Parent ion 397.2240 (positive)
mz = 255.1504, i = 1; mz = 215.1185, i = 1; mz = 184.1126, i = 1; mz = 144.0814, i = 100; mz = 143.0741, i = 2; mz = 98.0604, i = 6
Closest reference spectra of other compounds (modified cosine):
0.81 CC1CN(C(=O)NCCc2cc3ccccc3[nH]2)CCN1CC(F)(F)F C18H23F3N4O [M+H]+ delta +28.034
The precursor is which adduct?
[M+H]+
What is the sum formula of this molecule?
C22H28N4O3
Peak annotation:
144.0814 C10H10N+, 98.0604 C5H8NO+
Structure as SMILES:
Cc1cn(CC(=O)N(CCNC(=O)C2CCC(=O)N2C)C2CC2)c2ccccc12
Instrument:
Bruker timsTOF Pro 2
CE:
40 eV
CCS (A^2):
186.4
